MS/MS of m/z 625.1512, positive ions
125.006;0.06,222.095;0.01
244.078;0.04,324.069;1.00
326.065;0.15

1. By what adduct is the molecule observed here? [2M+Na]+
2. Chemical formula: C13H19NO3S2
3. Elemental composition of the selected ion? C26H38N2NaO6S4+
4. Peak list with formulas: 324.069 C13H19NNaO3S2+; 125.006 C6H5OS+
5. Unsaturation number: 5
6. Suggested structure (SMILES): Cc1cscc1C(=O)N(C)C1CCCC1S(C)(=O)=O
7. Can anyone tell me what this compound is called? N-(2-methanesulfonylcyclopentyl)-N,4-dimethylthiophene-3-carboxamide
8. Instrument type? Bruker timsTOF Pro 2
9. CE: 60 eV
10. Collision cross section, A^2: 232.2
